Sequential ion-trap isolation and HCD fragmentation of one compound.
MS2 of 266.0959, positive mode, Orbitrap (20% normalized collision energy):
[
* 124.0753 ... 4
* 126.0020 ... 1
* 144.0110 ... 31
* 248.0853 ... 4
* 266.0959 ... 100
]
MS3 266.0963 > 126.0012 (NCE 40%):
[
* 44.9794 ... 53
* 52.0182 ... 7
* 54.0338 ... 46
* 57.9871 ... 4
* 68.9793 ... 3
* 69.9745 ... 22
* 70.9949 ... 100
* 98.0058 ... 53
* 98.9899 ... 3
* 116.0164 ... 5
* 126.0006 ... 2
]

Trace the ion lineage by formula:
C12H16N3O2S+ -(C7H12N2O)-> C5H4NOS+
Ionization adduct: [M+H]+
Q: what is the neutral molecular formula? C12H15N3O2S
Predicted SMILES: Cc1cc(C(=O)N2CCC3(CNC(=O)C3)C2)ns1
